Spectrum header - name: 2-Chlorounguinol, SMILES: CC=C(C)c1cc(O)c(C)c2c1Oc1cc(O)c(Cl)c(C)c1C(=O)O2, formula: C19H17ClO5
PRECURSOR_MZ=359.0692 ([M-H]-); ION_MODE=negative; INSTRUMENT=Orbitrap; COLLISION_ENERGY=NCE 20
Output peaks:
**tall, over 30%** 359.0667 [C19H16ClO5-]
**medium, 5 to 30%** 303.0412 [C16H12ClO4-],315.0776 [C18H16ClO3-]
**short, up to 5%** 279.1013 [C18H15O3-],323.0906 [C19H15O5-]
